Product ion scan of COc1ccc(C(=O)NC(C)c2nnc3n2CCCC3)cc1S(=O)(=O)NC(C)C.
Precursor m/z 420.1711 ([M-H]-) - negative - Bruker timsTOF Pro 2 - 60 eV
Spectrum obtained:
122.028 999 | 213.047 284
64.971 121 | 63.965 107
390.129 79 | 108.022 73
122.073 51 | 191.092 50
149.085 48 | 213.054 48
106.041 33 | 104.050 25
CCS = 197.8
